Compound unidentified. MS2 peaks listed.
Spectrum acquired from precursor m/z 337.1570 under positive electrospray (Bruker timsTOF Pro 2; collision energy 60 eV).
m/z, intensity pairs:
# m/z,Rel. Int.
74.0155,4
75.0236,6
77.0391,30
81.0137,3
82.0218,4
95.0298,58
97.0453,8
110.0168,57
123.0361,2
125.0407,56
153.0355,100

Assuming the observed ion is [M+H]+, M is 337.1570 - 1.0073 = 336.1497 Da.
Mass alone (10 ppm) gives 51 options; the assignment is C17H21FN2O4, error +3.5 ppm, RDBE 8.
My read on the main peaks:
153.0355 C8H6FO2+, loss of C9H16N2O2
125.0407 C7H6FO+, loss of C10H16N2O3
110.0168 C6H3FO+, loss of C11H19N2O3
97.0453 C6H6F+, loss of C11H16N2O4
95.0298 C6H4F+, loss of C11H18N2O4
82.0218 C5H3F+, loss of C12H19N2O4
77.0391 C6H5+, loss of C11H17FN2O4; phenyl
74.0155 C6H2+, loss of C11H20FN2O4
Taken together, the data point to COc1cccc(C(=O)N2CCC3OCCN(C(C)=O)C3C2)c1F (C17H21FN2O4).
